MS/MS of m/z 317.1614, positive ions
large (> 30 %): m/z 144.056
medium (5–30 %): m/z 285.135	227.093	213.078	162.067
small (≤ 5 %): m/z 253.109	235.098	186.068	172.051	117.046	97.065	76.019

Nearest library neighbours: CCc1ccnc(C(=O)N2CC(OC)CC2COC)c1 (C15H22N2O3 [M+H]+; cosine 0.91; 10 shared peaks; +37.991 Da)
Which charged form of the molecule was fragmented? [M+H]+
Possible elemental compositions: C9H26ClN6O2P (-0.7 ppm), C16H20N4O3 (+1.8 ppm), C11H26FN2O5P (-7.0 ppm), C14H19F3N4O (+9.6 ppm); 36 CHNOPSFCl formulas within 10 ppm
Formula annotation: C16H20N4O3
Proposed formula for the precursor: C16H21N4O3+
What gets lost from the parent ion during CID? CH4O (methanol) to 285.135
Ring/double-bond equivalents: 9
Structure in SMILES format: COCC1CC(OC)CN1C(=O)c1cc(-n2cccn2)ccn1
Instrument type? Bruker timsTOF Pro 2
Energy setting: 40 eV
Collision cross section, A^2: 173.7
